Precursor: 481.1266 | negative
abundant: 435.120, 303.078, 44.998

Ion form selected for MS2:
[M+HCOO]-
Monoisotopic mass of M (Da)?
436.1289
Give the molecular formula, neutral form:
C22H25ClO7
Give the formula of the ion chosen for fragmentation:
C23H26ClO9-
Predicted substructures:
alcohol, benzene ring, aryl chloride
Top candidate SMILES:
CCOc1ccc(Cc2cc(C34OCC(CO)(O3)C(O)C(O)C4O)ccc2Cl)cc1
Proper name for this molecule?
Ertugliflozin
Which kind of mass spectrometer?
Orbitrap ID-X
Which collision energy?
20% (normalized)
